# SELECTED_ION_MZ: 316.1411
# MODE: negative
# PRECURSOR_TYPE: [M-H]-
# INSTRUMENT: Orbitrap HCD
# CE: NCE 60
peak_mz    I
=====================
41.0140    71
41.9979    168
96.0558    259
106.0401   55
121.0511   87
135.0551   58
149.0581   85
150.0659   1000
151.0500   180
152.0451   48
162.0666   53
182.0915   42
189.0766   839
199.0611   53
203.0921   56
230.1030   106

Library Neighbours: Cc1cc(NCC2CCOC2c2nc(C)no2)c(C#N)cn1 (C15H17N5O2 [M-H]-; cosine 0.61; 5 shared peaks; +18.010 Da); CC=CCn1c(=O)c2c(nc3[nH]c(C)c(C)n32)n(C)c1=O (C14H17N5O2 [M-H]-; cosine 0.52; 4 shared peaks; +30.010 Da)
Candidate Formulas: C11H24FNO8 (-0.7 ppm), C15H19N5O3 (-1.3 ppm), C10H22F3N5OS (-4.2 ppm), C9H25Cl2N7O (-4.4 ppm); 17 CHNOPSFCl formulas within 5 ppm
Formula: C15H19N5O3
Diagnostic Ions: 41.9979 = cyanate
Smiles: CCOCC(=O)Nc1cc(C)nn1-c1nc(=O)c2c([nH]1)CCC2
Name: 2-ethoxy-N-(3-methyl-1-(4-oxo-4,5,6,7-tetrahydro-3H-cyclopenta(d)pyrimidin-2-yl)-1H-pyrazol-5-yl)acetamide
